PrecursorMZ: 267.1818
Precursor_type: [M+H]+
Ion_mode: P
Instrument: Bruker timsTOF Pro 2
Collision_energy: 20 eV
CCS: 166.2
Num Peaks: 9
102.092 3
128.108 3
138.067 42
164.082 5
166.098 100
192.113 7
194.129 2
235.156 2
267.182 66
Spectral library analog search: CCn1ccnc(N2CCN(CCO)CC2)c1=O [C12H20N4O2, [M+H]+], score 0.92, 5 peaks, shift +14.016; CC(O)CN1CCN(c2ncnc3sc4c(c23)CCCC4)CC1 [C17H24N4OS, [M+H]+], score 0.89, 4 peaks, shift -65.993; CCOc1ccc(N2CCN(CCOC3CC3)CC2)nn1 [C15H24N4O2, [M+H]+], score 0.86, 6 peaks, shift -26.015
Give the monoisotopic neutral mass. 266.1743
Formulas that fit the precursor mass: C13H22N4O2 (+0.9 ppm), C8H23ClN8 (+4.1 ppm), C11H27N2O3P (-5.3 ppm), C12H27ClN2O2 (-5.9 ppm), C12H26O6 (+6.0 ppm); 6 CHNOPSFCl formulas within 10 ppm
Predicted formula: C13H22N4O2
What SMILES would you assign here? CCOc1ccnc(N2CCN(CCOC)CC2)n1
Proposed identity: 4-ethoxy-2-[4-(2-methoxyethyl)piperazin-1-yl]pyrimidine
